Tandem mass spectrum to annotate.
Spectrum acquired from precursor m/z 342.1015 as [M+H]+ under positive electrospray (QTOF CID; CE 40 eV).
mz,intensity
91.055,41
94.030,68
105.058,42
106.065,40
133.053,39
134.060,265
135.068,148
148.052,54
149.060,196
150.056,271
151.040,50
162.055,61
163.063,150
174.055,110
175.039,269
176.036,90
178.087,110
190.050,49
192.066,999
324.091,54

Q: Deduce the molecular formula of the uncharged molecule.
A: C15H19NO6S
Q: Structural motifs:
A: carboxylic acid; amide; methoxy; benzene ring
Q: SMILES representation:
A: COc1cc(NC(=O)CS(=O)(=O)C2CCCC2)ccc1C(=O)O
